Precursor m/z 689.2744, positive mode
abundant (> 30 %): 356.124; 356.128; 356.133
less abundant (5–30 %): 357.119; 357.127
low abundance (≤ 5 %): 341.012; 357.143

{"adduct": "[2M+Na]+", "formula": "C13H18F3N5O2", "instrument": "Bruker timsTOF Pro 2", "collision_energy": "40 eV", "ccs": "242.7"}
